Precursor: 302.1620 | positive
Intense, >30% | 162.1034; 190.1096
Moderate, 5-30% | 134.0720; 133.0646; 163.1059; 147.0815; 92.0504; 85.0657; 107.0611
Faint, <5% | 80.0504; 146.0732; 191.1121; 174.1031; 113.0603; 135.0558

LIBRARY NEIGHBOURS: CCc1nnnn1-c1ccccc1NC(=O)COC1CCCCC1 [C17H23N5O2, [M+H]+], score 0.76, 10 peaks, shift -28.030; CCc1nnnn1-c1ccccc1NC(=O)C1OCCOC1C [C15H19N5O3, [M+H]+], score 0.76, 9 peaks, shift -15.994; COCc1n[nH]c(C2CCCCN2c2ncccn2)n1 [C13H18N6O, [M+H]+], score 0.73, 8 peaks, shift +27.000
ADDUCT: [M+H]+
CANDIDATE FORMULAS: C9H25Cl2N7 (-0.4 ppm), C12H20FN5O3 (-1.0 ppm), C15H19N5O2 (+2.8 ppm); 21 CHNOPSFCl formulas within 10 ppm
FORMULA: C15H19N5O2
SMILES: CCc1nnnn1-c1ccccc1NC(=O)C1CCCOC1
INSTRUMENT: Bruker timsTOF Pro 2
COLLISION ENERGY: stepped 20/40/60 eV
CCS: 167.4
